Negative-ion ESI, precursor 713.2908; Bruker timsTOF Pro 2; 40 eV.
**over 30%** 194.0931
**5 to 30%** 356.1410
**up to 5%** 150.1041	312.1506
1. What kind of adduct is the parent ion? [2M-H]-
2. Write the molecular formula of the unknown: C19H20FN3O3
3. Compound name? 5-{1-[4-(4-fluorophenyl)but-3-enoyl]piperidin-2-yl}-1H-pyrazole-4-carboxylic acid
4. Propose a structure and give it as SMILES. O=C(O)c1cn[nH]c1C1CCCCN1C(=O)CC=Cc1ccc(F)cc1
